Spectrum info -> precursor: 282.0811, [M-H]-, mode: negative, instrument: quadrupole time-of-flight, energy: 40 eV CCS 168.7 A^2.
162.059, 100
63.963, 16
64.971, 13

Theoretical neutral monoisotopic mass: 283.0878. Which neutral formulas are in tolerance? C11H11F2N5O2 (+1.0 ppm), C13H17NO4S (+1.9 ppm), C14H10FN5O (+5.1 ppm); 27 CHNOPSFCl formulas within 10 ppm. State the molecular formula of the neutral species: C13H17NO4S. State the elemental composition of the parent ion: C13H16NO4S-. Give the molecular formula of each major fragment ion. 162.059 C6H12NO2S-, 64.971 HO2S-, 63.963 O2S-. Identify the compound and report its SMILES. CC1CCCN(S(=O)(=O)c2cccc(C(=O)O)c2)C1.
